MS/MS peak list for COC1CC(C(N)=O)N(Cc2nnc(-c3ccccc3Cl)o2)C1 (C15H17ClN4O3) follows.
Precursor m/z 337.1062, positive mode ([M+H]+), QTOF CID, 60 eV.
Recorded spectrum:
203.037 6
138.995 42
137.016 3
111.000 14 C6H4Cl+
102.047 4
101.039 4
100.076 100 C5H10NO+
84.045 3 C4H6NO+
80.050 32 C5H6N+
68.050 75 C4H6N+
CCS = 178.6
